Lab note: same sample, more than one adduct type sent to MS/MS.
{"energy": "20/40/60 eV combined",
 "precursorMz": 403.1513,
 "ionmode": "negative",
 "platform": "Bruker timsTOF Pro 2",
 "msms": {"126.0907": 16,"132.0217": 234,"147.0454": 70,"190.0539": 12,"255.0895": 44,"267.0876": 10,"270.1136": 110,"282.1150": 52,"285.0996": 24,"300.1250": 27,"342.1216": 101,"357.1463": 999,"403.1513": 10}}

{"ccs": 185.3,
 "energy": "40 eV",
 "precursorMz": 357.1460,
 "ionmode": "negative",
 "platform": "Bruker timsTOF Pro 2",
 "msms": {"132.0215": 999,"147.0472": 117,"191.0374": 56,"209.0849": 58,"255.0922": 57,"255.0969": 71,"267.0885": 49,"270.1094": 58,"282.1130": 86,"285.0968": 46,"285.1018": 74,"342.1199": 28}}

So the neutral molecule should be 358.1531 from 403.1513 as [M+HCOO]-, 358.1533 from 357.1460 as [M-H]-.
Formula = C19H22N2O5
Fragments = from the [M+HCOO]- precursor, 357.1463 C19H21N2O5-; 342.1216 C18H18N2O5-; 270.1136 C16H16NO3-; 147.0454 C9H7O2-; 132.0217 C8H4O2-
Name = (3aR,7aR)-2-(5-methoxy-1-benzofuran-3-carbonyl)-N-methyl-octahydropyrano[3,4-c]pyrrole-7a-carboxamide
Smiles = CNC(=O)C12CCOCC1CN(C(=O)c1coc3ccc(OC)cc13)C2
